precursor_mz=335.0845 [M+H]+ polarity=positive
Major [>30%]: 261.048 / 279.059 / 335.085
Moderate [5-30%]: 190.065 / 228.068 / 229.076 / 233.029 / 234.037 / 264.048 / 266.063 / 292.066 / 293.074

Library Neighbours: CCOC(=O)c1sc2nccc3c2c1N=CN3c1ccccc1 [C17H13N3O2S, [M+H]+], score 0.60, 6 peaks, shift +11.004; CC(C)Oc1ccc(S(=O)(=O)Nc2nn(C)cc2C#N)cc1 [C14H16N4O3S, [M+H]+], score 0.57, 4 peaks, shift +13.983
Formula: C19H14N2O2S
Fragments: 279.059 C16H11N2OS+, 266.063 C16H12NOS+, 264.048 C16H10NOS+, 261.048 C16H9N2S+, 233.029 C15H7NS+
Smiles: CC(=O)COc1nc(-c2ccccc2)cc(-c2cccs2)c1C#N
Instrument: Orbitrap ID-X, MSn scans merged into one pseudo-MS2
Collision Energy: merged NCE 20/40/45/60
